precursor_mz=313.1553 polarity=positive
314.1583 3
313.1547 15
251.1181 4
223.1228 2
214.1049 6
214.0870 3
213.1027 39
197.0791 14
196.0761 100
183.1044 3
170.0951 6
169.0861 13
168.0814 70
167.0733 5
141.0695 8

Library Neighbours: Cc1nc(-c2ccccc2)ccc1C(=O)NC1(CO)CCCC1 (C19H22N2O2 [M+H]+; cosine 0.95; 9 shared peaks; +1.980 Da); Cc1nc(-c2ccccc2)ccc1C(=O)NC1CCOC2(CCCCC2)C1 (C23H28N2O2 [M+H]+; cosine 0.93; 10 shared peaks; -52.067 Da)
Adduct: [M+H]+
Neutral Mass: 312.1474
Candidate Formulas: C13H23F3N2OS (-0.9 ppm), C18H20N2O3 (+2.0 ppm), C15H27ClF2S (-3.1 ppm), C15H24ClF3O (+4.0 ppm); 37 CHNOPSFCl formulas within 10 ppm
Formula: C18H20N2O3
Precursor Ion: C18H21N2O3+
Smiles: Cc1nc(-c2ccccc2)ccc1C(=O)NC1(CO)CCOC1
Name: N-[3-(hydroxymethyl)oxolan-3-yl]-2-methyl-6-phenylpyridine-3-carboxamide
Instrument: Bruker timsTOF Pro 2
Collision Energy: 40 eV
Ccs: 181.2
